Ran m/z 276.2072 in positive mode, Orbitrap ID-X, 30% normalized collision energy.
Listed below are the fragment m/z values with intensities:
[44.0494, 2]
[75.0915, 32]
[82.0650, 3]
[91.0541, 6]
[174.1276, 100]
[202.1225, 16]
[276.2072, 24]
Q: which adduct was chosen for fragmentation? [M+H]+
If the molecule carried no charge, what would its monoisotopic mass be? 275.1998
Which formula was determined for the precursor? C16H26N3O+
Q: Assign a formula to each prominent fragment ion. 202.1225 C13H16NO+; 174.1276 C12H16N+; 75.0915 C3H11N2+
Which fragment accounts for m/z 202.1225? C13H16NO+
To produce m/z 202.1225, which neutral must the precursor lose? C3H10N2
Any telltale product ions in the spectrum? 91.0541 = benzyl/tropylium
MolecularFormula: C16H25N3O
From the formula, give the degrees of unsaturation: 6
Key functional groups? amide; secondary amine; benzene ring; piperidine
Annotated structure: CN(C)N(C)C(=O)C1(Cc2ccccc2)CCCNC1
